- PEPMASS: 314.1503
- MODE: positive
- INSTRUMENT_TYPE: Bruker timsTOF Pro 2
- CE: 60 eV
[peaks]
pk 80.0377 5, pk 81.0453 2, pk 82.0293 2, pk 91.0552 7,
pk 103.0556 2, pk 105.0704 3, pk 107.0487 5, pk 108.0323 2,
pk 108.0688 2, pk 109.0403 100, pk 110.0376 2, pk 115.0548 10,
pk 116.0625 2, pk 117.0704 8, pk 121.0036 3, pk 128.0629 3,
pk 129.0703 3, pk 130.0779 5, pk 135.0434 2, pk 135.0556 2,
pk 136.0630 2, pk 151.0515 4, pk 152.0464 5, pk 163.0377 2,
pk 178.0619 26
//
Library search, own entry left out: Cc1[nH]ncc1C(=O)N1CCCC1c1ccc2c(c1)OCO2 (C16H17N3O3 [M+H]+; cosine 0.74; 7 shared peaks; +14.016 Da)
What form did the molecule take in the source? [M+H]+
Formula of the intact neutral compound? C17H19N3O3
What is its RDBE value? 10
Structural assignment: Cn1nc(C(=O)O)cc1C(=O)NC1CC(C)(c2ccccc2)C1
